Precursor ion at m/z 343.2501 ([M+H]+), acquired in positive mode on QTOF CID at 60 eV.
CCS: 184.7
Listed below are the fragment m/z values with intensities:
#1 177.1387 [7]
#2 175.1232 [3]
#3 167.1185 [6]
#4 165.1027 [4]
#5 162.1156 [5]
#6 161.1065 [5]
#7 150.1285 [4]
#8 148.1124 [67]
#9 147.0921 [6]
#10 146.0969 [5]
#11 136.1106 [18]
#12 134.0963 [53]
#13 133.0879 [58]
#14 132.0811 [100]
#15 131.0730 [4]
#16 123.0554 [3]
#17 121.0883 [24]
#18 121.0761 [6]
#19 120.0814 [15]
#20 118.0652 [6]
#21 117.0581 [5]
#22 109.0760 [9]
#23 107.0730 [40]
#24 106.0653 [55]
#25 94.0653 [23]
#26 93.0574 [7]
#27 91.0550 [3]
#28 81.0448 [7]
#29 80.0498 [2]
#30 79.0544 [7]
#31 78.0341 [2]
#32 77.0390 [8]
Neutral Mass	342.2420
Formula	C20H30N4O
Smiles	CCn1cc(C2OCCC2CNCc2cnccc2C(C)(C)C)cn1
